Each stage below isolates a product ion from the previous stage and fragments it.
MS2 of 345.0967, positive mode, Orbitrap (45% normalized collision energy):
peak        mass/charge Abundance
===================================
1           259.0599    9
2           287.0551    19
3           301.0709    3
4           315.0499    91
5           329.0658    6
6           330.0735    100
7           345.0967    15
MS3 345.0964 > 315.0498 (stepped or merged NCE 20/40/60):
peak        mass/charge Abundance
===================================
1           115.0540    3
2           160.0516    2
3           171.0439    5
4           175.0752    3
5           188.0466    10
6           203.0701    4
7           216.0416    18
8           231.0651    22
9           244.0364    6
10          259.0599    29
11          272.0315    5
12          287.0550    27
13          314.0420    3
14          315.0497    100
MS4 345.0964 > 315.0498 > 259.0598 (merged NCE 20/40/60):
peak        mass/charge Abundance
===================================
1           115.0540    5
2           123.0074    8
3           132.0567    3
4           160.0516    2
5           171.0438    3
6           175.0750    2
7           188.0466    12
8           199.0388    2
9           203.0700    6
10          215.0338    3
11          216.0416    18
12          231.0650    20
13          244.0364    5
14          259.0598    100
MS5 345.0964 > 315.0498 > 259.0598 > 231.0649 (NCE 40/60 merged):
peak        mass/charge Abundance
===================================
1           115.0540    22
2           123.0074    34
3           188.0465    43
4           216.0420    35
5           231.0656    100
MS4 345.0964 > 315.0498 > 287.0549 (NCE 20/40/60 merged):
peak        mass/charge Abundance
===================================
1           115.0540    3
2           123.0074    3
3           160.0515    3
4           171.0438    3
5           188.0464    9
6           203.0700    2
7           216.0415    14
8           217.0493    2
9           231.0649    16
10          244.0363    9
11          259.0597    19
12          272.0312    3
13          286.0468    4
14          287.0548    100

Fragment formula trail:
C18H17O7+ -(C2H6)-> C16H11O7+ -(C2O2)-> C14H11O5+ -(CO)-> C13H11O4+
C18H17O7+ -(C2H6)-> C16H11O7+ -(CO)-> C15H11O6+
1. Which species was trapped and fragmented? [M+H]+
2. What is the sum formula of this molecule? C18H16O7
3. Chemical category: Phenylpropanoids and polyketides / Flavonoids
4. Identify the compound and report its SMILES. COc1cc(O)c2c(=O)c(OC)c(-c3ccc(OC)c(O)c3)oc2c1
5. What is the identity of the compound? Ayanin
6. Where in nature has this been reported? Melicope semecarpifolia, Kaempferia parviflora, Heliotropium chenopodiaceum and 4 more
